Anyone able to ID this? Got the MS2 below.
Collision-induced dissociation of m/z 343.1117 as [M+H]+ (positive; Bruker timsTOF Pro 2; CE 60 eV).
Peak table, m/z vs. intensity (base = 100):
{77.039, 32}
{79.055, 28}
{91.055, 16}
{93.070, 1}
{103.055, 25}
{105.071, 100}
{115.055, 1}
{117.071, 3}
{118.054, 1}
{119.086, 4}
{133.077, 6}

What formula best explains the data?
C18H18N2O3S
Structure, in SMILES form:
Cc1ccc(-c2noc(CS(=O)(=O)Cc3cccc(C)c3)n2)cc1
